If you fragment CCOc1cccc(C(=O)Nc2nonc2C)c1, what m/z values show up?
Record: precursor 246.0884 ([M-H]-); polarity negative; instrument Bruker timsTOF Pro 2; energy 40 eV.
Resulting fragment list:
92.027	0.27
117.021	0.09 "C7H3NO-"
132.033	0.05
146.025	0.03 "C8H4NO2-"
160.028	1.00
189.066	0.07
Ion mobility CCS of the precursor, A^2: 159.4
